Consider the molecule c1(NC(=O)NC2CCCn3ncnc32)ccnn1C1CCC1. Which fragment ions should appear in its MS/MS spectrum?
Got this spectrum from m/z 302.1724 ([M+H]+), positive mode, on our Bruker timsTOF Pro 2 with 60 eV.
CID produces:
68.0497	7.1
69.0445	2.9
84.0559	7.9
95.0602	2.5
96.0562	7.0
110.0354	10.0
122.0352	4.3
122.0718	100.0
Collision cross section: 171.4
